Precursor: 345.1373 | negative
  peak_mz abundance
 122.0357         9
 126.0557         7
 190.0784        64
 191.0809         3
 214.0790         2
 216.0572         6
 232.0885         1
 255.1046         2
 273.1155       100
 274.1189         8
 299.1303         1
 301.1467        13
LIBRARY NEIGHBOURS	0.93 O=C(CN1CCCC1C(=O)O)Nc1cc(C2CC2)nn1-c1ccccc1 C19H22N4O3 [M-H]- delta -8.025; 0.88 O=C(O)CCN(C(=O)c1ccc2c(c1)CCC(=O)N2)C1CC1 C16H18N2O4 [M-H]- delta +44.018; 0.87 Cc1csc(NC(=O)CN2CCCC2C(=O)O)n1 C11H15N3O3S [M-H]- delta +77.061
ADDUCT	[M-H]-
CANDIDATE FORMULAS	C9H21ClF2N8O2 (+0.5 ppm), C17H19FN4O3 (+1.3 ppm), C9H20F2N6O6 (+9.6 ppm); 72 CHNOPSFCl formulas within 10 ppm
FORMULA	C17H19FN4O3
PRECURSOR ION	C17H18FN4O3-
FRAGMENTS	301.1467 C16H18FN4O-; 273.1155 C14H14FN4O-; 190.0784 C10H9FN3-
SMILES	Cc1cc(NC(=O)CN2CCCC2C(=O)O)n(-c2ccc(F)cc2)n1
INSTRUMENT	Bruker timsTOF Pro 2
COLLISION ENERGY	40 eV
CCS	182.6
